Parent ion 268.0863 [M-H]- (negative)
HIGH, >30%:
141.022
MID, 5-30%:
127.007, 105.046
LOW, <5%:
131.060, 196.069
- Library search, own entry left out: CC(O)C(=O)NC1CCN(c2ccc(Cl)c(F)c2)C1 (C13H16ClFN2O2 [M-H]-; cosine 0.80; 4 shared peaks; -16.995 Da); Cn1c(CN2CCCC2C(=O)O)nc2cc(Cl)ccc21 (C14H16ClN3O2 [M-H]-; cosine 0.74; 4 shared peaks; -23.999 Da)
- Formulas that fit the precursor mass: C12H16ClN3O2 (+1.8 ppm), C10H12FN5O3 (+4.3 ppm), C13H11N5O2 (+8.6 ppm); 19 CHNOPSFCl formulas within 10 ppm
- Which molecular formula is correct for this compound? C12H16ClN3O2
- Identify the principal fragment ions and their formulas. 141.022 C6H6ClN2-; 127.007 C5H4ClN2-; 105.046 C6H5N2-
- Any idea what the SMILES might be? O=C(O)CCN1CCN(c2ccc(Cl)cn2)CC1
- Name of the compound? 3-[4-(5-chloropyridin-2-yl)piperazin-1-yl]propanoic acid
- Which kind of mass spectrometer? Bruker timsTOF Pro 2
- Energy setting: 40 eV
- CCS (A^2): 172.1
